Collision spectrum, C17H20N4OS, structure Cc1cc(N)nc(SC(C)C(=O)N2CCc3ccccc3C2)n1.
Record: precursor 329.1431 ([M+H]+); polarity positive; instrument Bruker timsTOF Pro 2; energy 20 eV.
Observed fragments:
{"masses": [168.0599,196.0548,198.0514,329.1425], "heights": [8,100,6,2], "assignment": ["C7H10N3S+","C8H10N3OS+","","C17H21N4OS+"]}
